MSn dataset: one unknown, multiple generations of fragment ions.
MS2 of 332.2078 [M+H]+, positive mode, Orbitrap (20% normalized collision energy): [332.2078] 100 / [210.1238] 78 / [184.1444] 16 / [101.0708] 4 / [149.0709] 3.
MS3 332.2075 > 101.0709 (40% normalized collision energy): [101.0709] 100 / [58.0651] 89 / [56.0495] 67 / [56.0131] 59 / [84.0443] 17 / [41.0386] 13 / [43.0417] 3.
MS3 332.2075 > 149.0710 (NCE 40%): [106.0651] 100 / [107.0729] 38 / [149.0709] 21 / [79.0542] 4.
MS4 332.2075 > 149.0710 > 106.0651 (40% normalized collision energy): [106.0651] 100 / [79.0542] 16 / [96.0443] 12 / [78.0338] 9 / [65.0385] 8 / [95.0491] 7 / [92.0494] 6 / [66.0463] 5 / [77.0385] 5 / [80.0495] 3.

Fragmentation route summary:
C17H26N5O2+ -(C13H17N3O)-> C4H9N2O+
C17H26N5O2+ -(C9H17N3O)-> C8H9N2O+ -(CHNO)-> C7H8N+
Formula: C17H25N5O2
Smiles: Cc1ncccc1CNC(=O)N1CCC(N2CCCNC2=O)CC1
